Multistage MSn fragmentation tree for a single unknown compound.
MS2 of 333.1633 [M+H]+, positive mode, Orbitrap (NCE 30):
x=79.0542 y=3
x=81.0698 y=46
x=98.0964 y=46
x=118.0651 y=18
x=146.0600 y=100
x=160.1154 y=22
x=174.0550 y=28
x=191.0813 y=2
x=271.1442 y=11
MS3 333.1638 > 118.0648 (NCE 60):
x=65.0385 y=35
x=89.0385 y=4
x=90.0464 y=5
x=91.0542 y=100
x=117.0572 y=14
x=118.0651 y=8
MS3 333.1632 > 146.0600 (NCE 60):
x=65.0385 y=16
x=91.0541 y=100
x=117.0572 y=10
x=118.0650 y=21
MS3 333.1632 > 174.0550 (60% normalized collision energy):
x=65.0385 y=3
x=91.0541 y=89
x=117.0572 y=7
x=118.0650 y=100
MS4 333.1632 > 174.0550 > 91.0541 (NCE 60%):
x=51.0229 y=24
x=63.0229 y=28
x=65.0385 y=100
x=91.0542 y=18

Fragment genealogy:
C18H25N2O2S+ -(C10H17NO2S)-> C8H8N+
C18H25N2O2S+ -(C9H17NOS)-> C9H8NO+
C18H25N2O2S+ -(C8H17NS)-> C10H8NO2+ -(C3HNO2)-> C7H7+
Question: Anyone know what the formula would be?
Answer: C18H24N2O2S
Question: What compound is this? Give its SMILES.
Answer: CCSC1CCCCN(C(=O)CN2C(=O)Cc3ccccc32)C1
